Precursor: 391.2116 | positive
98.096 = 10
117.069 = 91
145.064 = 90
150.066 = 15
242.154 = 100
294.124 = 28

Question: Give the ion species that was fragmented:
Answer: [M+H]+
Question: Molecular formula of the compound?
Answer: C23H26N4O2
Question: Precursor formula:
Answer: C23H27N4O2+
Question: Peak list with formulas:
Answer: 242.154 C16H20NO+; 145.064 C10H9O+; 117.069 C9H9+
Question: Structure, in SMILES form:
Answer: Cc1cn2nc(OCC3CCN(C(=O)C4(c5ccccc5)CC4)CC3)ccc2n1
Question: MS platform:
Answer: Orbitrap ID-X
Question: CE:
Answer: NCE 30
